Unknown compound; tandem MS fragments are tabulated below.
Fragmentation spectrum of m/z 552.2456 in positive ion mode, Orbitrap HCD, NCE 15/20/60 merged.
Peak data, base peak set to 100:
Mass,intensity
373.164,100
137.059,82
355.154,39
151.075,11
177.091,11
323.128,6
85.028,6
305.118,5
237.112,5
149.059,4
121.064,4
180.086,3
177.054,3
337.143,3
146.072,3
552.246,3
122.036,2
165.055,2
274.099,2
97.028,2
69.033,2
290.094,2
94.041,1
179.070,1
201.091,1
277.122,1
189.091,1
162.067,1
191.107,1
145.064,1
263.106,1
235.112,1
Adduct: [M+NH4]+
Composition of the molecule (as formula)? C27H34O11
In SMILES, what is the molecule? COc1ccc(CC2C(=O)OCC2Cc2ccc(OC3OC(CO)C(O)C(O)C3O)c(OC)c2)cc1OC
Can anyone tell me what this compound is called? Styraxlignolide f
Which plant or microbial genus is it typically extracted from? Styrax
